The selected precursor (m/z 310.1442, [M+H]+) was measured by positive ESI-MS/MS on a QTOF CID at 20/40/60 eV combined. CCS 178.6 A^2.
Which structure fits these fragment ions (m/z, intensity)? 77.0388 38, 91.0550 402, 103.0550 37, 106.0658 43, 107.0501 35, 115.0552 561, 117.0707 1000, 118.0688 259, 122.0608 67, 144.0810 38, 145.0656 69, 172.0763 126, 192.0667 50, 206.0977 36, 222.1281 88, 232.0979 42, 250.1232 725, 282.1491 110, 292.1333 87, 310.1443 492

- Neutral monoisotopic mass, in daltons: 309.1365
- Proposed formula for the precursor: C19H20NO3+
- Fragmentation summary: 292.1333 C19H18NO2+, 282.1491 C18H20NO2+, 250.1232 C17H16NO+, 222.1281 C16H16N+, 172.0763 C11H10NO+, 117.0707 C9H9+, 115.0552 C9H7+, 91.0550 C7H7+
- formula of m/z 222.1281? C16H16N+
- So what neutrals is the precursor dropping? H2O (water) to 292.1333, CO (carbon monoxide) to 282.1491, C2H4O2 (acetic acid) to 250.1232
- What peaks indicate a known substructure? 91.0550 = benzyl/tropylium
- what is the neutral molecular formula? C19H19NO3
- How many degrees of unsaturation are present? 11
- Substructures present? carboxylic acid; amide; benzene ring
- Structure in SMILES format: C1CC1(C(=O)Nc1ccc(CCC(=O)O)cc1)c1ccccc1
